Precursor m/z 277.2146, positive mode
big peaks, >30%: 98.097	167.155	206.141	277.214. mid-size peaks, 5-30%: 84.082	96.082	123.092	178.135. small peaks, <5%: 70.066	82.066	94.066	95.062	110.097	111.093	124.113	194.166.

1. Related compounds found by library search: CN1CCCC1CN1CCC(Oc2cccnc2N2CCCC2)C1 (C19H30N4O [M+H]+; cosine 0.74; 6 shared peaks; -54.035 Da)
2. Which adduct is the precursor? [M+H]+
3. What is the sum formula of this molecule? C14H24N6
4. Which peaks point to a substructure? 84.082 = tetrahydropyridinium (piperidine type); 70.066 = pyrrolinium (proline/pyrrolidine immonium)
5. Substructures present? tertiary amine; piperidine; pyrrolidine
6. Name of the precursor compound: 1-[(1-cyclopropyl-1H-1,2,3,4-tetrazol-5-yl)methyl]-3-(pyrrolidin-1-yl)piperidine
7. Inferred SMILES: C1CC(N2CCCC2)CN(Cc2nnnn2C2CC2)C1
8. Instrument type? Bruker timsTOF Pro 2
9. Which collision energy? stepped 20/40/60 eV
10. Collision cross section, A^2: 163.5
